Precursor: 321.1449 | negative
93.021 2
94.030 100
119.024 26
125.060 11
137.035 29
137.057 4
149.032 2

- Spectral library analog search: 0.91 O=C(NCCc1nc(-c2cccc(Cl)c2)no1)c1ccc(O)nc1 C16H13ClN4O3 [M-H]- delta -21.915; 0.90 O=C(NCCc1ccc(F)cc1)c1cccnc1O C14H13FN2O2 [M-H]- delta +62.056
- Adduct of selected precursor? [M-H]-
- Which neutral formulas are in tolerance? C14H24F2N2O2S (-1.5 ppm), C16H22N2O5 (-2.2 ppm), C13H23FN2O6 (-5.7 ppm); 38 CHNOPSFCl formulas within 10 ppm
- Anyone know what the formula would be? C16H22N2O5
- What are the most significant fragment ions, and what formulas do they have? 137.035 C6H5N2O2-; 125.060 C7H9O2-; 119.024 C6H3N2O-; 94.030 C5H4NO-
- Give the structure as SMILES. CCOc1cccnc1C(=O)NCC(C(=O)O)C1CCOCC1
- MS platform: Bruker timsTOF Pro 2
- Energy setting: 60 eV
- CCS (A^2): 178.8
